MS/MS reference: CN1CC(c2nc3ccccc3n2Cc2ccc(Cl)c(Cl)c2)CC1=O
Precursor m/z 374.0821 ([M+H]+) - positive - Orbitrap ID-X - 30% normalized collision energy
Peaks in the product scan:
44.049 [0.08] 158.976 [1.00] 202.019 [0.08] 331.040 [0.26] 374.082 [0.17]
